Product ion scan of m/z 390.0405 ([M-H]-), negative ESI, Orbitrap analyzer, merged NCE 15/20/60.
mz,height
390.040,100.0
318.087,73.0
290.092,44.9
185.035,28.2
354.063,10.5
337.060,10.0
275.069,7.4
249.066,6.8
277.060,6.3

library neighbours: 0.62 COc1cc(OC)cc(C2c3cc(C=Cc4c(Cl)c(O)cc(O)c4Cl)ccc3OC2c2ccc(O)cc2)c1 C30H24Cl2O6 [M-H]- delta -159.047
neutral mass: 391.0490
candidate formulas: C22H11F2NO2S (-0.2 ppm), C16H10F5NO5 (-0.4 ppm), C18H15Cl2N3O3 (-3.2 ppm), C9H16ClF2N7O2S2 (+3.7 ppm); 97 CHNOPSFCl formulas within 5 ppm
formula: C18H15Cl2N3O3
groups: amide; aniline nitrogen; benzene ring; aryl chloride
smiles: Cc1noc(C)c1-c1cc(Cl)c(Nc2ccccc2C(=O)NO)c(Cl)c1
